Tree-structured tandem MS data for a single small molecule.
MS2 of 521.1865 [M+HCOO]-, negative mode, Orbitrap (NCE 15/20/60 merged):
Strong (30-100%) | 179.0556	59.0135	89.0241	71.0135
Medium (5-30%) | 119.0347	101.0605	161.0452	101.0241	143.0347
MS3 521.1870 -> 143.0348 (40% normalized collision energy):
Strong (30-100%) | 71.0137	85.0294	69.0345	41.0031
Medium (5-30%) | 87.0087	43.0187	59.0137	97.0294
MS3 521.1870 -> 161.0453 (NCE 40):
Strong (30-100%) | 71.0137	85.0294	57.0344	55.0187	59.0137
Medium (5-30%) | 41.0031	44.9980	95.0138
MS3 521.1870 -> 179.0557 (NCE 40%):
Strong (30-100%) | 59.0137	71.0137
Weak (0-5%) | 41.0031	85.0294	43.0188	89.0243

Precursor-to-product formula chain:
C22H33O14- -(C16H26O10)-> C6H7O4-
C22H33O14- -(C16H24O9)-> C6H9O5-
C22H33O14- -(C16H22O8)-> C6H11O6-
Give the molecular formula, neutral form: C21H32O12. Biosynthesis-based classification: Terpenoids > Monoterpenoids > Iridoids monoterpenoids. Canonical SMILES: CC(C)CC(=O)OC1OC=C(COC2OC(CO)C(O)C(O)C2O)C2C3OC3C(O)(CO)C12. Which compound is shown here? Kanokoside A. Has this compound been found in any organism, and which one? Valeriana officinalis, Valeriana fauriei.
